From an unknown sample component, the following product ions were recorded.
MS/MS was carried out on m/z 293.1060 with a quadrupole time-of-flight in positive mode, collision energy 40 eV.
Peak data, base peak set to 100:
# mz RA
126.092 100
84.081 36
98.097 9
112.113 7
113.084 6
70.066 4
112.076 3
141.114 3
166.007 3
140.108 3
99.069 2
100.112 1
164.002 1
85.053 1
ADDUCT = [M+H]+
FORMULA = C15H17ClN2O2
SMILES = CC1CCCN(C(=O)COc2ccc(C#N)c(Cl)c2)C1
